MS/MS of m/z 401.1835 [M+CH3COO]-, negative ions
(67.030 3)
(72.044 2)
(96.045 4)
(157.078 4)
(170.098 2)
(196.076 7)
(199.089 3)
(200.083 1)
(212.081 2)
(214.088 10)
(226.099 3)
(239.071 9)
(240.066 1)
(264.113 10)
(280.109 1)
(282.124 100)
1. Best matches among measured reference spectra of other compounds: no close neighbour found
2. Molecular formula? C18H22N4O3
3. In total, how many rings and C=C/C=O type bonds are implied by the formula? 10
4. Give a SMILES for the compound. CNC(=O)c1ccc(CN(CC(=O)Nc2cc(C)on2)C2CC2)cc1
5. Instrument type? Bruker timsTOF Pro 2
6. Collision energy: 40 eV
7. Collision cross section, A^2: 203.7
